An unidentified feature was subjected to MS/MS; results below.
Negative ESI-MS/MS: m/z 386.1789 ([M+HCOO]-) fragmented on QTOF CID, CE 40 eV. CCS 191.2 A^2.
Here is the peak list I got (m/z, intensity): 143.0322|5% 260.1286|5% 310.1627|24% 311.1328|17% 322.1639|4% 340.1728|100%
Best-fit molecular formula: C18H25F2NO3. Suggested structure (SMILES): CCC(NC(=O)C(C)C1CCOCC1)c1ccc(OC(F)F)cc1. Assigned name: N-{1-[4-(difluoromethoxy)phenyl]propyl}-2-(oxan-4-yl)propanamide.
